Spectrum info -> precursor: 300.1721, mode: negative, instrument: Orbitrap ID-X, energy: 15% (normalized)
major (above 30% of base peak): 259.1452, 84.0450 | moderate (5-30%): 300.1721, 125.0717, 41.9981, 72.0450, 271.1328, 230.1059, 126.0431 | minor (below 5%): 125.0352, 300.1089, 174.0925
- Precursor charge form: [M-H]-
- Elemental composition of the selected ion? C17H22N3O2-
- What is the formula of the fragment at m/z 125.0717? C6H9N2O-
- Characteristic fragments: 41.9981 = cyanate
- Determine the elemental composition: C17H23N3O2
- SMILES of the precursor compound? CCc1onc(C)c1NC(=O)NC(C)c1cc(C)cc(C)c1
